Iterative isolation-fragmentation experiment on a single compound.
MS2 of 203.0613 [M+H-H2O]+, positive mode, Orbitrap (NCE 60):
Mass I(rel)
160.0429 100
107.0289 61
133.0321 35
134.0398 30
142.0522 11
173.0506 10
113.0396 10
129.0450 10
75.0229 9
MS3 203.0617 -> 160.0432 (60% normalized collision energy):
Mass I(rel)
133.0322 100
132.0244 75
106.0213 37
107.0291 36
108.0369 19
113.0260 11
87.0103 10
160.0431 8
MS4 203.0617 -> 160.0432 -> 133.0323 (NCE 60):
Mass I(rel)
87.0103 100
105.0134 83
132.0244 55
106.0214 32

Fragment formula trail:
C11H8FN2O+ -(C2H3O)-> C9H5FN2+ -(CHN)-> C8H4FN+
Formula	C11H9FN2O2
Smiles	Cc1cc(C(=O)O)nn1-c1ccc(F)cc1
